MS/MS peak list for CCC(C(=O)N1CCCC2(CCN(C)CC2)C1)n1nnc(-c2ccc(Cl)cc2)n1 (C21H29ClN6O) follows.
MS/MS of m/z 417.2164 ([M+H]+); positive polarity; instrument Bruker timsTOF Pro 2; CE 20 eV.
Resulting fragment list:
{237.1977, 10%} = C14H25N2O+
{361.2054, 8%}
{389.2112, 100%}
{417.2173, 72%} = C21H30ClN6O+
